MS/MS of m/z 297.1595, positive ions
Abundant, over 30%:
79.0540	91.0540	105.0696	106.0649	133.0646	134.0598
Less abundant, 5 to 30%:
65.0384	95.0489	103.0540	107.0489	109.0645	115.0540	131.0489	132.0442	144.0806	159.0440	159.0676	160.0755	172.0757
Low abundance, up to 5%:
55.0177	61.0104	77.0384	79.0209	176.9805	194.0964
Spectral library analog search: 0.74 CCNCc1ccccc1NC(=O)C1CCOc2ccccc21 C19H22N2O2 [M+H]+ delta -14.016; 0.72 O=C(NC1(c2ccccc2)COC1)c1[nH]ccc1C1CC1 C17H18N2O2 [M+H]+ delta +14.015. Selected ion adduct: [M+H]+. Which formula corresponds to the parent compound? C18H20N2O2. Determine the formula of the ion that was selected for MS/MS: C18H21N2O2+. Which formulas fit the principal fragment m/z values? 105.0696 C8H9+; 91.0540 C7H7+; 79.0540 C6H7+. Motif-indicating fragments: 91.0540 = benzyl/tropylium. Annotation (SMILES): CNCc1cccc(NC(=O)C2COc3ccccc3C2)c1. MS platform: Orbitrap ID-X. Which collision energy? NCE 60%.
